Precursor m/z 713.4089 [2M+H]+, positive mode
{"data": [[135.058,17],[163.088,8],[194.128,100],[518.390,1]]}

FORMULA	C20H25FN4O
FRAGMENTS	194.128 C10H16N3O+
GROUPS	lactam, secondary amine, benzene ring, pyrazole, aryl fluoride
SMILES	CN1C(=O)CCC(CNC2CCc3c(F)cccc32)C1c1cnn(C)c1
INSTRUMENT	Bruker timsTOF Pro 2
COLLISION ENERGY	60 eV
CCS	266.4
